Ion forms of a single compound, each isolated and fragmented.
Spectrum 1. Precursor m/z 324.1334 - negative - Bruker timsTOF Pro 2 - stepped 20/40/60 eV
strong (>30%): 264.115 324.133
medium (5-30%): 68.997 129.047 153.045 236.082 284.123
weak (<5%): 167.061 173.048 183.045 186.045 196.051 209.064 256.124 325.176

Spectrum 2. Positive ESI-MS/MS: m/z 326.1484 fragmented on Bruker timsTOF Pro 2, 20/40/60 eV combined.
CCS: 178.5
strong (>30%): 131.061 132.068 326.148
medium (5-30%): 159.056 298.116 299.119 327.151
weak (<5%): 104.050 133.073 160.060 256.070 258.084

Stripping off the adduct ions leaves 325.1407 from 324.1334 as [M-H]-, 325.1411 from 326.1484 as [M+H]+.
Question: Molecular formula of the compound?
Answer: C16H18F3N3O
Question: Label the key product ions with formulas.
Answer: from the [M-H]- precursor, 264.115 C16H14N3O-; 68.997 CF3-
Question: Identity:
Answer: N-(cyclobutylmethyl)-2-{1H-pyrrolo[2,3-b]pyridin-3-yl}-N-(2,2,2-trifluoroethyl)acetamide
Question: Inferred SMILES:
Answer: O=C(Cc1c[nH]c2ncccc12)N(CC1CCC1)CC(F)(F)F
